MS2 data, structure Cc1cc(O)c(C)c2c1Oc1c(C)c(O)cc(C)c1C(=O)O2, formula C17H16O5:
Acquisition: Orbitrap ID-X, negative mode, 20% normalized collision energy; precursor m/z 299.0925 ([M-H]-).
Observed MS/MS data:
Large (30-100%): 255.1013 / 299.0905
Medium (5-30%): 240.0783
Small (0-5%): 211.1122 / 237.0911
